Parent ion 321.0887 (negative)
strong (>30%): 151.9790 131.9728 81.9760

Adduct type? [M-H]-
What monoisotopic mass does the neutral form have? 322.0963
Formula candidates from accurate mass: C13H17F3N2O2S (-1.0 ppm), C10H16ClFN6O3 (+1.0 ppm), C10H18N4O6S (+3.9 ppm), C8H20F2N4O3S2 (+4.6 ppm), C9H13F3N8S (+7.4 ppm); 70 CHNOPSFCl formulas within 10 ppm
Which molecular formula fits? C13H17F3N2O2S
Which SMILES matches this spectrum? CCC(NC(=O)CC1CCCO1)c1nc(C(F)(F)F)cs1
Instrument: Bruker timsTOF Pro 2
Collision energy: 40 eV
Collision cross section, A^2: 171.4
